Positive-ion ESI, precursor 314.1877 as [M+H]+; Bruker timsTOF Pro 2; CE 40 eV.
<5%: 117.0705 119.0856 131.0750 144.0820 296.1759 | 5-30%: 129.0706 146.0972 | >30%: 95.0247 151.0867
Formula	C18H23N3O2
Smiles	CC(C)Cn1cc(C(=O)N2CCc3ccccc3C2CO)cn1
Name	{2-[1-(2-methylpropyl)-1H-pyrazole-4-carbonyl]-1,2,3,4-tetrahydroisoquinolin-1-yl}methanol
